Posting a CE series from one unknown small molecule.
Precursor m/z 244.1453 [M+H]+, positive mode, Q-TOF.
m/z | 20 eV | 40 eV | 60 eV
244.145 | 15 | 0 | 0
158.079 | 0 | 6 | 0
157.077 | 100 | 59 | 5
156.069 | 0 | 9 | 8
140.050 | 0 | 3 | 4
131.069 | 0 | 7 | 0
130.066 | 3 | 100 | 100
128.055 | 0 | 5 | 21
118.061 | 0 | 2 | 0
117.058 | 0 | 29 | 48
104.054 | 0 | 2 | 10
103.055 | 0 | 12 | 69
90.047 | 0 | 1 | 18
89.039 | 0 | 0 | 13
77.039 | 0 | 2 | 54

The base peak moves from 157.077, C10H9N2+, at the lowest energy to 130.066, C9H8N+, at the highest.
{"fragments": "157.077 C10H9N2+, 130.066 C9H8N+, 117.058 C8H7N+, 103.055 C8H7+, 90.047 C7H6+, 89.039 C7H5+, 77.039 C6H5+", "formula": "C14H17N3O", "name": "N-{[2-(1H-pyrazol-1-yl)phenyl]methyl}oxolan-3-amine", "smiles": "c1ccc(-n2cccn2)c(CNC2CCOC2)c1"}
